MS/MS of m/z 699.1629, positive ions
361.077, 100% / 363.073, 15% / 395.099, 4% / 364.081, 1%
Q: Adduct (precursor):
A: [2M+Na]+
Q: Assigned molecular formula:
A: C14H18N4O2S2
Q: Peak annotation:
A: 361.077 C14H18N4NaO2S2+
Q: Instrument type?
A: Bruker timsTOF Pro 2
Q: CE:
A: stepped 20/40/60 eV
Q: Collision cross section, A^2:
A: 255.2
